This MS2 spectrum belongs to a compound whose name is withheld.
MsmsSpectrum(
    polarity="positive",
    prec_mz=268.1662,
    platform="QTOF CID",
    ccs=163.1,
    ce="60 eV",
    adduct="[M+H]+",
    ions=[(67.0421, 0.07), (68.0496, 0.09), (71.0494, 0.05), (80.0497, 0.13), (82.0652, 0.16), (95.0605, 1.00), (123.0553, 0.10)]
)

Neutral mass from [M+H]+: 268.1662 - 1.0073 = 267.1589 Da.
Candidates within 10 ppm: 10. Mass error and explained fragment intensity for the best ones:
C13H21N3O3 +2.4 ppm, 100%
C11H23F2N3S +3.2 ppm, 23%
C11H26NO4P -3.8 ppm, 72%
C11H18FN7 -6.9 ppm, 100%
Both C13H21N3O3 and C11H18FN7 account for the product ions equally. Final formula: C13H21N3O3 (+2.4 ppm, RDBE 5).
Annotated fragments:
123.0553 C6H7N2O+, loss of C7H15NO2
95.0605 C5H7N2+, loss of C8H15NO3
82.0652 C5H8N+, loss of C8H14N2O3
80.0497 C5H6N+, loss of C8H16N2O3
71.0494 C4H7O+, loss of C9H15N3O2
68.0496 C4H6N+, loss of C9H16N2O3
67.0421 C4H5N+, loss of C9H17N2O3
Fragment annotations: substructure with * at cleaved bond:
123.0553 *C(=O)Cc1ccnn1C
95.0605 *Cc1ccnn1C
Structure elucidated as COCC1CC(OC)CN1C(=O)Cc1ccnn1C; its formula is C13H21N3O3.
